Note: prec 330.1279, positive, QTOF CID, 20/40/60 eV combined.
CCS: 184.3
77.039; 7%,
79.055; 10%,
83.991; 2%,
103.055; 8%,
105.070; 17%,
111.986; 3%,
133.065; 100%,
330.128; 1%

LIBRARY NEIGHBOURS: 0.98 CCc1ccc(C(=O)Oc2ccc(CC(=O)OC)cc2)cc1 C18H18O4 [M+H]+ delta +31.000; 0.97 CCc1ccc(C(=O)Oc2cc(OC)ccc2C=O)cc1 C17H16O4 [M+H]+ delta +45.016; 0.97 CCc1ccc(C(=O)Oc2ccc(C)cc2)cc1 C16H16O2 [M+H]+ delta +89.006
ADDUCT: [M+H]+
FORMULA: C17H19N3O2S
PRECURSOR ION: C17H20N3O2S+
FRAGMENTS: 133.065 C9H9O+, 105.070 C8H9+, 79.055 C6H7+
GROUPS: amide, benzene ring, piperazine, thiazole
SMILES: CCc1ccc(C(=O)N2CCN(C(=O)c3cncs3)CC2)cc1
NAME: 1-(4-ethylbenzoyl)-4-(1,3-thiazole-5-carbonyl)piperazine
